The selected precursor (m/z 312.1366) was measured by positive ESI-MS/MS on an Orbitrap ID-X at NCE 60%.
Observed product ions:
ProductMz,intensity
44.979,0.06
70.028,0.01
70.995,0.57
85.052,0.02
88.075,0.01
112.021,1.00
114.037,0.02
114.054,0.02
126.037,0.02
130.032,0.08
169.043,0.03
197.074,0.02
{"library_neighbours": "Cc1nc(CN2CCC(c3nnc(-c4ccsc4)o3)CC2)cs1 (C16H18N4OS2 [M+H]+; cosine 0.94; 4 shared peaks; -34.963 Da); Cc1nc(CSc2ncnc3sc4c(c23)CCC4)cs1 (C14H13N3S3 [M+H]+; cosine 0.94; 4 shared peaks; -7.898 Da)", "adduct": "[M+H]+", "formula": "C14H21N3O3S", "fragments": "112.021 C5H6NS+", "smiles": "Cc1nc(CN2CCOC(C(=O)N3CCOCC3)C2)cs1"}
